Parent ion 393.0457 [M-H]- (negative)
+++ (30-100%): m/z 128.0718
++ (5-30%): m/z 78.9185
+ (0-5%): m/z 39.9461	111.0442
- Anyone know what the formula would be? C17H19BrN2O4
- Motif-indicating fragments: 78.9185 = bromide
- What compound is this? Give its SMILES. CC(NC(=O)C1CCN(c2ccccc2Br)C1=O)(C(=O)O)C1CC1
- Instrument: Bruker timsTOF Pro 2
- Collision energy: 60 eV
- Collision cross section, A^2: 182.4
